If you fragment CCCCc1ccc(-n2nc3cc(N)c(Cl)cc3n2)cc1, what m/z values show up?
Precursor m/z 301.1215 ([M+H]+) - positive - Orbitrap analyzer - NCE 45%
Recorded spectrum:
#m/e	height
92.0490	25
182.0835	16
195.0913	24
216.0447	27
223.0976	34
245.0586	56
266.1526	42
301.1216	100
